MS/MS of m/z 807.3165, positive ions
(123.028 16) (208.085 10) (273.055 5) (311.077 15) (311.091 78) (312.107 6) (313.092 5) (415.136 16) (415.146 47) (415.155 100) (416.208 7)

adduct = [2M+Na]+
formula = C16H28N2O7S
instrument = Bruker timsTOF Pro 2
collision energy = 60 eV
ccs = 271.9
